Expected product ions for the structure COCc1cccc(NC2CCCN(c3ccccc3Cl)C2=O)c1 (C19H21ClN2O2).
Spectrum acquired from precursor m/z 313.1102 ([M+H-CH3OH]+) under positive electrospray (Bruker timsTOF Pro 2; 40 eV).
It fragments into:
above 30% of base peak at m/z 117.0576, 130.0654, 140.0264, 143.0736, 144.0806, 158.0973, 178.0425, 180.0579.
5-30% at m/z 91.0547, 132.0813, 157.0880.
CCS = 165.9
